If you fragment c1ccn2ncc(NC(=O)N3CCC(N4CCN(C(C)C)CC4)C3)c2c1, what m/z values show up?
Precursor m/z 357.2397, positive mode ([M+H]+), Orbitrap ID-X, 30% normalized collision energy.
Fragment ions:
{"peakList": [[70.065, 9, "C4H8N+"], [126.115, 3, "C7H14N2+"], [129.139, 8, "C7H17N2+"], [156.149, 4, "C8H18N3+"], [160.050, 78, "C8H6N3O+"], [170.165, 6, "C9H20N3+"], [181.121, 3, "C9H15N3O+"], [182.129, 4, "C9H16N3O+"], [196.144, 3, "C10H18N3O+"], [198.196, 100, "C11H24N3+"], [224.176, 60, "C12H22N3O+"], [357.239, 18, "C19H29N6O+"]]}
